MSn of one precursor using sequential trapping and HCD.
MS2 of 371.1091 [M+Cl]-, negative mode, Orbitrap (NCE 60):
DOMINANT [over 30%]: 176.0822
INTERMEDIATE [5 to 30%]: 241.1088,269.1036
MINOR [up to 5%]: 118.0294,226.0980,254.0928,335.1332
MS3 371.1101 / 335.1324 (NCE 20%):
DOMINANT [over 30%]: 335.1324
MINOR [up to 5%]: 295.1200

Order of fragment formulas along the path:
C16H18ClF2N4O2-, minus ClH gives C16H17F2N4O2-
FORMULA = C16H18F2N4O2
SMILES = O=C(Nc1cc(C2CCCC2)[nH]n1)c1ccc(OCC(F)F)nc1
